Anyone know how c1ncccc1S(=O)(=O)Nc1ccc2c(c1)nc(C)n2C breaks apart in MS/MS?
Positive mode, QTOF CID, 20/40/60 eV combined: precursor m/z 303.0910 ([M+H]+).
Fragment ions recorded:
{"masses": [105.046, 119.061, 134.085, 146.072, 160.088, 161.096, 303.092],
 "heights": [3, 8, 5, 63, 5, 100, 87]}
CCS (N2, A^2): 173.5
